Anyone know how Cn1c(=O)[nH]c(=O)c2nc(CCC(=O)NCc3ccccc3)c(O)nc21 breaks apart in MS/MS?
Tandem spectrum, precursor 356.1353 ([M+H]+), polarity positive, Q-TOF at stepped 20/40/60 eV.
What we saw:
# Big peaks
207.0519 [C8H7N4O3+], 221.0675 [C9H9N4O3+], 249.0628 [C10H9N4O4+]
# Mid-size peaks
81.0460, 91.0555 [C7H7+], 150.0669, 164.0462, 356.1356 [C17H18N5O4+]
# Small peaks
108.0566, 136.0518, 193.0726 [C8H9N4O2+]
